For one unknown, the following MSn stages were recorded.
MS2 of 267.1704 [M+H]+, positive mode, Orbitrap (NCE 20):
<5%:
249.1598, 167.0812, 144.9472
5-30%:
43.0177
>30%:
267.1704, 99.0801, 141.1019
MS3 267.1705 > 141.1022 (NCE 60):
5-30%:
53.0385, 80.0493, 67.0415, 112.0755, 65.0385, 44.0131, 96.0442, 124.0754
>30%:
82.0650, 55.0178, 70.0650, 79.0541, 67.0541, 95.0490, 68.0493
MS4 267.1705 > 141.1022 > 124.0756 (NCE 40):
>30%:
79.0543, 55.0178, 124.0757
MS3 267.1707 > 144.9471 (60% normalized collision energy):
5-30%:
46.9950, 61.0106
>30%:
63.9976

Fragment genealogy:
C14H23N2O3+ -(C7H10O2)-> C7H13N2O+ -(H3N)-> C7H10NO+
FORMULA	C14H22N2O3
SMILES	CC1CC(C)C(C(=O)N2CCC3(CNC(=O)C3)C2)O1
